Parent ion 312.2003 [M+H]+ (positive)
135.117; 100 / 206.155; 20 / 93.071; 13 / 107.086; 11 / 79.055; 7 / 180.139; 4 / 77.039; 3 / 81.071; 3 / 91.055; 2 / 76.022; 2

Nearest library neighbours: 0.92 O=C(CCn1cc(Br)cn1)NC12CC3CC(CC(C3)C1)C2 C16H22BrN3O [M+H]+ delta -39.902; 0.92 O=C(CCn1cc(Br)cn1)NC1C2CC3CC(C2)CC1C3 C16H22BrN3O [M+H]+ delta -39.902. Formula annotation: C17H29NO2S. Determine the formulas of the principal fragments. 206.155 C13H20NO+; 180.139 C11H18NO+; 135.117 C10H15+; 107.086 C8H11+; 93.071 C7H9+; 79.055 C6H7+. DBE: 4. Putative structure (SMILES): CC(C)(C)S(=O)CCNC(=O)C12CC3CC(CC(C3)C1)C2. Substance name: N-[2-(2-methylpropane-2-sulfinyl)ethyl]adamantane-1-carboxamide. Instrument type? Bruker timsTOF Pro 2. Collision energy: 60 eV. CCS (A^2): 177.1.
